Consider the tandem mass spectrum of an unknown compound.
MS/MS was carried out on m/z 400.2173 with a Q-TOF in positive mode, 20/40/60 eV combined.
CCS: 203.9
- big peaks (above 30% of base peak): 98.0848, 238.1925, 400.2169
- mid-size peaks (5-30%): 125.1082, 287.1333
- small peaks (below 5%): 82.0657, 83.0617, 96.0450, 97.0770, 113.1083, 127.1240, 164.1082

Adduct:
[M+H]+
Precursor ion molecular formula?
C21H30N5OS+
What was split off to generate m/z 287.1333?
C6H11NO
Formula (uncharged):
C21H29N5OS
Top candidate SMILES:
CC(C(=O)NC1CCCC1)N1CCN(Cc2nnc(-c3ccccc3)s2)CC1
